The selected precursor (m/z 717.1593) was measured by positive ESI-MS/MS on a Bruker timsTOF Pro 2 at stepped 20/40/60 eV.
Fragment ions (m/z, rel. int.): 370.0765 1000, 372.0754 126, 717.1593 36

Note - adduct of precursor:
[2M+Na]+
Monoisotopic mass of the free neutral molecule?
347.0859
Molecular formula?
C17H18ClN3OS
